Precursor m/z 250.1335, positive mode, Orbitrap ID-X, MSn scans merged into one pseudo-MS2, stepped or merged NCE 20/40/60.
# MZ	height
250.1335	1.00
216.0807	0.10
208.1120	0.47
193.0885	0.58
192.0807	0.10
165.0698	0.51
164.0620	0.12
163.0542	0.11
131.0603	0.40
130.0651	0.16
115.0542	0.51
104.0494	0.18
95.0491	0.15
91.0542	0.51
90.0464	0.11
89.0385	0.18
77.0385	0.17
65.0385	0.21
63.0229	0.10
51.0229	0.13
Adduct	[M+H]+
Neutral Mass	249.1266
Formula	C16H15N3
Class	Dibenzazepines
Name	epinastine
Smiles	NC1=NCC2c3ccccc3Cc3ccccc3N12
